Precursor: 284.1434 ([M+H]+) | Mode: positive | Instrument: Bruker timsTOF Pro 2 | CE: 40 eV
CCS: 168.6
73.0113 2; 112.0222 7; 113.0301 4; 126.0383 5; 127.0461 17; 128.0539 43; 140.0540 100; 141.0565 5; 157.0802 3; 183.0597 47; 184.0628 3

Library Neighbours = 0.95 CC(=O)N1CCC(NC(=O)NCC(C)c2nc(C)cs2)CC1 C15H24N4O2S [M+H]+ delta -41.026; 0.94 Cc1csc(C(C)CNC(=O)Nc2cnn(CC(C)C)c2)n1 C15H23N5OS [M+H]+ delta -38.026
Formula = C13H21N3O2S
Precursor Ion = C13H22N3O2S+
Smiles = Cc1csc(C(C)CNC(=O)NC2CCOCC2)n1
